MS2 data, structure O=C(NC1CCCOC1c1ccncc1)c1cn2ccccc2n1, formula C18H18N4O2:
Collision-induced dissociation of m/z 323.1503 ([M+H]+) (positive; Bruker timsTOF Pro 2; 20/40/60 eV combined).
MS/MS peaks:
Weak (up to 5%) at m/z 80.0495 [C5H6N+], 117.0454 [C7H5N2+], 323.1505 [C18H19N4O2+].
Medium (5 to 30%) at m/z 106.0659 [C7H8N+], 145.0403 [C8H5N2O+].
Strong (over 30%) at m/z 134.0609 [C8H8NO+], 162.0921 [C10H12NO+].
